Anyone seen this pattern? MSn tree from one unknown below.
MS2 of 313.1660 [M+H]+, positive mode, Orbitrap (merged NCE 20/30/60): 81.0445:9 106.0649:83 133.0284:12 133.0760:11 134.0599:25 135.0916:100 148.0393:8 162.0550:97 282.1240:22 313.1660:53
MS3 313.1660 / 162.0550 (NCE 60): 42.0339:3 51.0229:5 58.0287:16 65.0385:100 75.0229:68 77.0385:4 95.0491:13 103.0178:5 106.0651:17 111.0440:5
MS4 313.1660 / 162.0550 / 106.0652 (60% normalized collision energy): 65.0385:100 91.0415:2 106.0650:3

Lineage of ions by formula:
C17H21N4O2+, minus C8H13N3 gives C9H8NO2+, minus C2O2 gives C7H8N+
FORMULA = C17H20N4O2
SMILES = CNC(=O)c1cccc(C(=O)N2CCCCC2c2ccn[nH]2)c1
